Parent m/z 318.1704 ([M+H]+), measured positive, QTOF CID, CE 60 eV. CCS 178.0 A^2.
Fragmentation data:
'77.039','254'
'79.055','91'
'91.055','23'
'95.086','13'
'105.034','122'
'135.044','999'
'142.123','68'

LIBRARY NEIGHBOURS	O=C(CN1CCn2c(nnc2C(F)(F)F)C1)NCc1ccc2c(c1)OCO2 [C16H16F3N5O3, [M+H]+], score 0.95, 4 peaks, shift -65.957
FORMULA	C18H23NO4
PRECURSOR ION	C18H24NO4+
FRAGMENTS	135.044 C8H7O2+; 105.034 C7H5O+; 77.039 C6H5+
RDBE	8
SMILES	O=C(CCc1ccc2c(c1)OCO2)N1CCC2(CCOCC2)C1
